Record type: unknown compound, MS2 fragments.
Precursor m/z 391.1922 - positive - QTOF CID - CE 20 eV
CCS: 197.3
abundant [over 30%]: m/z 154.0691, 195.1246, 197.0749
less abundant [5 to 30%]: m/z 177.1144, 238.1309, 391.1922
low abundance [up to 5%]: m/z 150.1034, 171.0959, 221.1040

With [M+H]+ as the ion type, we get M = 391.1922 - 1.0073 = 390.1849.
Mass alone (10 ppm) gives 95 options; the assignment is C18H26N6O2S, error +2.9 ppm, RDBE 9.
Fragment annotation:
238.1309 C10H16N5O2+, loss of C8H11NS
197.0749 C9H13N2OS+, loss of C9H14N4O
195.1246 C9H15N4O+, loss of C9H12N2OS
177.1144 C9H13N4+, loss of C9H14N2O2S
154.0691 C8H12NS+, loss of C10H15N5O2
Fragment-to-structure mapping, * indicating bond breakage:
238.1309 *NC(=O)NC1CCCN(c2ccn(C)n2)C1=O
197.0749 *C(=O)NC(C)(C)c1nc(C)c(C)s1
195.1246 *NC1CCCN(c2ccn(C)n2)C1=O
154.0691 *C(C)(C)c1nc(C)c(C)s1
Assigned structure Cc1nc(C(C)(C)NC(=O)NC2CCCN(c3ccn(C)n3)C2=O)sc1C; molecular formula C18H26N6O2S.
